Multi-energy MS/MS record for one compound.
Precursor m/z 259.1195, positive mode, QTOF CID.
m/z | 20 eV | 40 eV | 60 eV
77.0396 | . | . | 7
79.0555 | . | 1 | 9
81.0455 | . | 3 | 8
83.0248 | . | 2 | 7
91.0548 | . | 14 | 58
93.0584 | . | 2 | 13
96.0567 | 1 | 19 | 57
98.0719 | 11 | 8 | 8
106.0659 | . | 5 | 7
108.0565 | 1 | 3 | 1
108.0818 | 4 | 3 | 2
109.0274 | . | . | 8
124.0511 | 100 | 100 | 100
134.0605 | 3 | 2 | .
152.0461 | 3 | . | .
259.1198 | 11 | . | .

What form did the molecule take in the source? [M+H]+. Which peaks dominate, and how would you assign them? 124.0511 C5H6N3O+, 98.0719 C4H8N3+, 96.0567 C4H6N3+, 93.0584 C6H7N+, 91.0548 C7H7+. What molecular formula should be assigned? C13H14N4O2. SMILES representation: c1cc(C)cc(NC(=O)C(=O)Nc2ccn(C)n2)c1.
